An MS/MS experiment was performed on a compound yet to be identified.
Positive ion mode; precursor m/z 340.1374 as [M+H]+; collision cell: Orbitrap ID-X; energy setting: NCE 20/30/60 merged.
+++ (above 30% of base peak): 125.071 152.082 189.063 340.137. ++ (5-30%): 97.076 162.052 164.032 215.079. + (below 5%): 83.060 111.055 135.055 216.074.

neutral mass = 339.1307
precursor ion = C15H17F3N5O+
fragments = 215.079 C10H10F3N2+, 189.063 C8H8F3N2+, 152.082 C7H10N3O+
formula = C15H16F3N5O
groups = aniline nitrogen, pyridine, piperazine, trifluoromethyl
smiles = Cn1ccnc(N2CCN(c3ccc(C(F)(F)F)cn3)CC2)c1=O
name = 1-methyl-3-{4-[5-(trifluoromethyl)pyridin-2-yl]piperazin-1-yl}-1,2-dihydropyrazin-2-one
